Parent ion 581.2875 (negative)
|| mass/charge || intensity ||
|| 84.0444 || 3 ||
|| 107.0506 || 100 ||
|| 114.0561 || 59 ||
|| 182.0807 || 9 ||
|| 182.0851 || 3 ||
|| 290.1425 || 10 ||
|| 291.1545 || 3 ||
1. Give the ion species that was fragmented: [2M-H]-
2. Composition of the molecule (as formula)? C16H21NO4
3. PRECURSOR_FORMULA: C32H41N2O8-
4. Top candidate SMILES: Cc1cccc(OCCCC(=O)N2CCC(C(=O)O)C2)c1
5. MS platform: Bruker timsTOF Pro 2
6. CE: 60 eV
7. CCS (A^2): 241.7
